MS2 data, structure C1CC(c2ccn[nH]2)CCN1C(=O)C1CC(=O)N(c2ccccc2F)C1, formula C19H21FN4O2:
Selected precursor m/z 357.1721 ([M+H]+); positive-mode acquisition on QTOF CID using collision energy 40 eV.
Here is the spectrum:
77.0384 52 C6H5+
81.0447 26 C4H5N2+
95.0612 24
107.0610 38
121.0766 26
124.0563 999 C7H7FN+
135.0923 353
150.0720 25 C9H9FN+
150.1031 105 C8H12N3+
152.1187 293 C8H14N3+
178.0666 104 C10H9FNO+
188.1184 53 C11H14N3+
206.1296 329
234.1242 663 C12H16N3O2+
Collision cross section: 176.6
